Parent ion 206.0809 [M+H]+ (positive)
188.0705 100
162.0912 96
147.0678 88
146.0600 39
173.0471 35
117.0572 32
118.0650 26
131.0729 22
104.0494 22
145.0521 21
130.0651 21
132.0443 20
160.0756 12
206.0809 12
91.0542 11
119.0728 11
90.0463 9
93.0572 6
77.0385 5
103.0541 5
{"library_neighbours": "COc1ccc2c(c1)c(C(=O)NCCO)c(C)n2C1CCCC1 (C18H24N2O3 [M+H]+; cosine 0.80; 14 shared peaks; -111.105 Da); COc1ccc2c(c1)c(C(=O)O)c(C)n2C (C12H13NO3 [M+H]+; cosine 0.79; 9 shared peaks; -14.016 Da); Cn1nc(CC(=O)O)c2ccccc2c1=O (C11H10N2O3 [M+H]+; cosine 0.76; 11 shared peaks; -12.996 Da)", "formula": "C11H11NO3", "fragments": "188.0705 C11H10NO2+; 173.0471 C10H7NO2+; 162.0912 C10H12NO+; 147.0678 C9H9NO+; 146.0600 C9H8NO+; 131.0729 C9H9N+; 118.0650 C8H8N+; 117.0572 C8H7N+", "rdbe": "7", "groups": "carboxylic acid; methoxy; benzene ring; indole", "smiles": "COc1ccc2[nH]c(C)c(C(=O)O)c2c1", "instrument": "Orbitrap ID-X, MSn scans merged into one pseudo-MS2", "collision_energy": "stepped or merged NCE 20/30/40/60"}
